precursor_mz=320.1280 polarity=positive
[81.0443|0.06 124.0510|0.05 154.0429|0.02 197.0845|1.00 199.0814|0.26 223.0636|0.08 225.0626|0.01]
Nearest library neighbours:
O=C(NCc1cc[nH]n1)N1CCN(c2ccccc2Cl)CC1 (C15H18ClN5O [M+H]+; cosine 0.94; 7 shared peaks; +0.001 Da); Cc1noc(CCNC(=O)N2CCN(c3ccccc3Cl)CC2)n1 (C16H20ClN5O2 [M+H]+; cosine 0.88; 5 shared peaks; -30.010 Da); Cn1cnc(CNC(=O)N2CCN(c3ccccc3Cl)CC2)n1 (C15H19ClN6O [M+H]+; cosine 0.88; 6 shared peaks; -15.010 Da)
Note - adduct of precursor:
[M+H]+
neutral_monoisotopic_mass:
319.1200
Formula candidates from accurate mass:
C15H18ClN5O (+2.3 ppm), C11H23ClFNO6 (+2.9 ppm), C12H24ClF2NO2S (+7.2 ppm); 49 CHNOPSFCl formulas within 10 ppm
Best-fit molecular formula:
C15H18ClN5O
Ring/double-bond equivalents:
9
Resolved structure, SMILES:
O=C(NCc1cc[nH]n1)N1CCN(c2cccc(Cl)c2)CC1
MS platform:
Bruker timsTOF Pro 2
CE:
20 eV
CCS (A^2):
179.0
